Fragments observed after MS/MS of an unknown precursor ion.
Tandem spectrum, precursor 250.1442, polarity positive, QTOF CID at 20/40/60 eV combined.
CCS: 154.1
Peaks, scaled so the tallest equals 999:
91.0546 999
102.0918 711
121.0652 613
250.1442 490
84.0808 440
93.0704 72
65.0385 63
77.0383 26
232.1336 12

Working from [M+H]+: M = 250.1442 - 1.0073 = 249.1369 Da.
Formula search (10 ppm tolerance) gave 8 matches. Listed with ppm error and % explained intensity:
C7H19N7OS -1.0 ppm, 44%
C14H19NO3 +1.7 ppm, 100%
C8H20N5O2P +5.9 ppm, 44%
C7H16FN7O2 +7.9 ppm, 65%
C12H16FN5 -8.2 ppm, 100%
Spectrum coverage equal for C14H19NO3 and C12H16FN5. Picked C14H19NO3, +1.7 ppm, RDBE 6.
Candidate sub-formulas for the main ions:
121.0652 C8H9O+, loss of C6H11NO2
102.0918 C5H12NO+, loss of C9H8O2
93.0704 C7H9+, loss of C7H11NO3
91.0546 C7H7+, loss of C7H13NO3; benzyl/tropylium
84.0808 C5H10N+, loss of C9H10O3; tetrahydropyridinium (piperidine type)
65.0385 C5H5+, loss of C9H15NO3
Observed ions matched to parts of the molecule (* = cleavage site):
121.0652 *Cc1ccccc1OC
102.0918 *N1CCCC(O)C1
93.0704 *Cc1ccccc1*
91.0546 *Cc1ccccc1*
Verdict: COc1ccccc1CC(=O)N1CCCC(O)C1 (formula C14H19NO3).
